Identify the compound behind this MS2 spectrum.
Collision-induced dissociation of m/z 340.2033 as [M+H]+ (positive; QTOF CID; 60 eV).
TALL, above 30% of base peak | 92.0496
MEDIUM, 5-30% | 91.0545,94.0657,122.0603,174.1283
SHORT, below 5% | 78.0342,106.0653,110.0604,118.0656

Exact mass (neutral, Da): 339.1947
Formula, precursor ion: C20H26N3O2+
The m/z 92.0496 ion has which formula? C6H6N+
Which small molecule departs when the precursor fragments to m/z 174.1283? C8H10N2O2
Predicted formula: C20H25N3O2
Rings/DBs: 10
Identify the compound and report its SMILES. COc1ncccc1CNC(C(=O)N1CCCCC1)c1ccccc1
